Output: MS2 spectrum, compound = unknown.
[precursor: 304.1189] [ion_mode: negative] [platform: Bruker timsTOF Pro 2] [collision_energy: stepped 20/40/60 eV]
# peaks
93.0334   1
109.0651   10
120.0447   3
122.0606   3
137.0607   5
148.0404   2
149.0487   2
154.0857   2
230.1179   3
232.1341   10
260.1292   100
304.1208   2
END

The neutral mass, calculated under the [M-H]- assumption, is 304.1189 + 1.0073 = 305.1262 Da.
31 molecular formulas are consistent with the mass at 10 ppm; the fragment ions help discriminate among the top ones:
C14H21F2NO2S +0.2 ppm, 82%
C16H19NO5 -0.5 ppm, 85%
C8H21ClFN5O4 -1.4 ppm, 73%
C9H19N7O3S -2.7 ppm, 78%
C10H20N5O4P +2.9 ppm, 20%
Result: C16H19NO5 (-0.5 ppm, RDBE 8). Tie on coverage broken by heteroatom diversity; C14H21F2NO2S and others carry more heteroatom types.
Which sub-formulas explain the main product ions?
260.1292 C15H18NO3-, loss of carbon dioxide (CO2)
232.1341 C14H18NO2-, loss of C2O3
230.1179 C14H16NO2-, loss of C2H2O3
137.0607 C8H9O2-, loss of C8H9NO3
122.0606 C7H8NO-, loss of C9H10O4
120.0447 C7H6NO-, loss of C9H12O4
109.0651 C7H9O-, loss of C9H9NO4
Bond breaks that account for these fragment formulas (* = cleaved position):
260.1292 *C1c2ccoc2CCN1C(=O)C1OCC2CCCC21
137.0607 *C(=O)C1OCC2CCCC21
122.0606 *C1c2ccoc2CCN1*
120.0447 *C1c2ccoc2CCN1*
We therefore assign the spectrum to O=C(O)C1c2ccoc2CCN1C(=O)C1OCC2CCCC21, a compound of formula C16H19NO5.
